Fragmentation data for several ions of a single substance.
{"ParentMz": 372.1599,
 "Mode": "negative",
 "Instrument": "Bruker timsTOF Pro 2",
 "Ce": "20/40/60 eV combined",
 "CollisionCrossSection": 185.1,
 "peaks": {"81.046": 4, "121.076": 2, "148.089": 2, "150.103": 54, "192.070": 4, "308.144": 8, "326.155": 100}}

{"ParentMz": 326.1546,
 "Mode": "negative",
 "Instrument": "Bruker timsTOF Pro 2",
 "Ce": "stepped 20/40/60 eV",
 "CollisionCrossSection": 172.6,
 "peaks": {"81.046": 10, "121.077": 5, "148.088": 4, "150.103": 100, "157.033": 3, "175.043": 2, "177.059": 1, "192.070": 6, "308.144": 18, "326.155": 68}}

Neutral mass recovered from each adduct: 327.1617 from 372.1599 as [M+HCOO]-; 327.1619 from 326.1546 as [M-H]-.
FORMULA	C15H25N3O3S
FRAGMENTS	from the [M+HCOO]- precursor, 326.155 C15H24N3O3S-, 308.144 C15H22N3O2S-, 192.070 C7H14NO3S-, 150.103 C8H12N3-, 81.046 C4H5N2-
SMILES	CC1(C)CCOC1CS(=O)(=O)N1CCCC(c2ccn[nH]2)C1
